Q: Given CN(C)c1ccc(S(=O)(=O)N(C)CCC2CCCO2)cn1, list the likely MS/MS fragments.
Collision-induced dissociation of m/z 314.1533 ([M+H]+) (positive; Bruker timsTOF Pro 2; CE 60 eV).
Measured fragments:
up to 5% at m/z 104.050 [C7H6N+].
5 to 30% at m/z 68.050 [C4H6N+]	77.039	78.034 [C5H4N+]	92.050 [C6H6N+]	93.058 [C6H7N+]	94.053	105.045 [C6H5N2+]	106.053 [C6H6N2+]	110.060 [C6H8NO+]	139.087.
over 30% at m/z 79.042 [C5H5N+]	80.050 [C5H6N+]	82.066 [C5H8N+]	94.065 [C6H8N+]	107.061 [C6H7N2+]	109.076 [C6H9N2+]	121.076 [C7H9N2+]	122.084 [C7H10N2+]	137.071.
Ion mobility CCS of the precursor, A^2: 173.3
